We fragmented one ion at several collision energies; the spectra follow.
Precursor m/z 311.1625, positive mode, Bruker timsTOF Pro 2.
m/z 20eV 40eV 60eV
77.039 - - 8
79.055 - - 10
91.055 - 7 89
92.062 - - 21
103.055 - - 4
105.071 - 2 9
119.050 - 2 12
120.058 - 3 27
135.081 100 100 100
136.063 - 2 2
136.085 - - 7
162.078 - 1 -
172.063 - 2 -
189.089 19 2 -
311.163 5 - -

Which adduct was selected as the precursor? [M+H]+. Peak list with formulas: 189.089 C8H9N6+, 135.081 C9H11O+, 119.050 C8H7O+, 91.055 C7H7+. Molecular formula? C16H18N6O. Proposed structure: COc1ccc(CNc2ncnc(-n3cccn3)c2N)cc1C.
